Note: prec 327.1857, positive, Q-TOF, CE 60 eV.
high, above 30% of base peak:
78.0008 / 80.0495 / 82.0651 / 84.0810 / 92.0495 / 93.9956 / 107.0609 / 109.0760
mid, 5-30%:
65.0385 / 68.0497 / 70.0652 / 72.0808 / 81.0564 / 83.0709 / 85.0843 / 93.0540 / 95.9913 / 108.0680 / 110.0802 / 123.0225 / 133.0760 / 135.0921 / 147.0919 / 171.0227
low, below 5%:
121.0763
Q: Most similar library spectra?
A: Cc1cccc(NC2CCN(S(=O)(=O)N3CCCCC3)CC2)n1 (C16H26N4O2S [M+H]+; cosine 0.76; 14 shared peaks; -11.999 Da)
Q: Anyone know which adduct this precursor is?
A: [M+H]+
Q: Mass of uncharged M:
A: 326.1776
Q: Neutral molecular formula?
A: C15H26N4O2S
Q: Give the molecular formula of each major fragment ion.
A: 109.0760 C6H9N2+; 93.9956 CH4NO2S+; 84.0810 C5H10N+
Q: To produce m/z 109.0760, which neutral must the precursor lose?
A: C9H18N2O2S
Q: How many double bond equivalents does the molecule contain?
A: 5
Q: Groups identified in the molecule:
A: sulfonamide; pyridine; piperidine
Q: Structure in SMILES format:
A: CN(C(C)C)S(=O)(=O)N1CCC(Nc2cccc(C)n2)CC1
